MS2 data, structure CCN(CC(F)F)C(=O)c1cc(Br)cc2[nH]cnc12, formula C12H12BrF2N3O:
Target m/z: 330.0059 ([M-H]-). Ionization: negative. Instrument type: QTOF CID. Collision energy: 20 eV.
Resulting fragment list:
260.956 50 C10H4BrN3O-
261.962 187 C10H5BrN3O-
261.973 24 C11H7BrN2O-
262.982 32 C11H8BrN2O-
289.994 999 C12H9BrN3O-
310.000 440 C12H10BrFN3O-
330.006 467 C12H11BrF2N3O-
